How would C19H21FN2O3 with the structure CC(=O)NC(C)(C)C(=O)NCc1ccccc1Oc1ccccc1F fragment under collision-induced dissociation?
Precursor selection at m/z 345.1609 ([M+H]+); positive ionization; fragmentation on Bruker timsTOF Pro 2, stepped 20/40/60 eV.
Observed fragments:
Weak [<5%]	199.0561; 151.0546
Medium [5-30%]	153.0705; 100.0764; 152.0627; 128.0715; 218.0978; 183.0612; 173.0766; 181.0658
Strong [>30%]	201.0717
CCS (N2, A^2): 178.1
